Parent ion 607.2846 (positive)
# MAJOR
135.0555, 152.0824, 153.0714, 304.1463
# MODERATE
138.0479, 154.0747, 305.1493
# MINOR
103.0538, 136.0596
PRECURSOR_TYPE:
[2M+H]+
What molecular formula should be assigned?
C16H18FN3O2
Top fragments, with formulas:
153.0714 C9H10FO+, 152.0824 C7H10N3O+, 135.0555 C7H7N2O+
Which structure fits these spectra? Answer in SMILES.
n12nc(C(=O)NC(C)c3cc(F)ccc3OC)cc1CCC2
Best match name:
N-[1-(5-fluoro-2-methoxyphenyl)ethyl]-4H,5H,6H-pyrrolo[1,2-b]pyrazole-2-carboxamide
MS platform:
Bruker timsTOF Pro 2
CE:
20/40/60 eV combined
Collision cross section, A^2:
243.2
